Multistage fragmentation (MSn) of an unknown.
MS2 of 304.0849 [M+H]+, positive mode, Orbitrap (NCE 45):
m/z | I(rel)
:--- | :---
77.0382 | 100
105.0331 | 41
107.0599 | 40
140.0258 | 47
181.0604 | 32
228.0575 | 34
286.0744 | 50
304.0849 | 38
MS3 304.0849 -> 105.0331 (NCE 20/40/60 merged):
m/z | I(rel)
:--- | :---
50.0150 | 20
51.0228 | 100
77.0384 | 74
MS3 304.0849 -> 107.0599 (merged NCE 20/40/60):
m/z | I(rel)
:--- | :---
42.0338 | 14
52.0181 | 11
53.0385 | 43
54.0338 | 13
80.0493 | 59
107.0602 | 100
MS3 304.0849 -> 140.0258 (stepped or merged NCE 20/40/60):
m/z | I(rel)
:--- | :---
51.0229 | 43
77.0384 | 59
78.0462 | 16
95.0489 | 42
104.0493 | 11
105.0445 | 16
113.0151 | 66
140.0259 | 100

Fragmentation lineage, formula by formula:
C15H15ClN3O2+ -(C9H8ClNO2)-> C6H7N2+
C15H15ClN3O2+ -(C8H8N2O2)-> C7H7ClN+
- Elemental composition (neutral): C15H14ClN3O2
- 2D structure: Cc1ccc(NC(=O)c2cc3c(nn2)CCOC3)c(Cl)c1
